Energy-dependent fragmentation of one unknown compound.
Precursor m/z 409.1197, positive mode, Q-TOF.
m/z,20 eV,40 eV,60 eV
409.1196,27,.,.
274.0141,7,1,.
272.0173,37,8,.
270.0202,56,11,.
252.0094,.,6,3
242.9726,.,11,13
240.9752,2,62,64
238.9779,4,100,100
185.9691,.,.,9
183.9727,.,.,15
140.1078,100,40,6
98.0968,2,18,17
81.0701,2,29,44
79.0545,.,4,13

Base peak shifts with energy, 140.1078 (C8H14NO+) first, then 238.9779 (C10H5Cl2N2O+) at the top of the ramp.
ADDUCT	[M+H]+
FRAGMENTS	270.0202 C11H10Cl2N3O+; 238.9779 C10H5Cl2N2O+; 140.1078 C8H14NO+; 98.0968 C6H12N+; 81.0701 C6H9+; 79.0545 C6H7+
FORMULA	C19H22Cl2N4O2
SMILES	CC(=O)NC1CCC(N(C)C(=O)c2cn(-c3ccc(Cl)c(Cl)c3)cn2)CC1
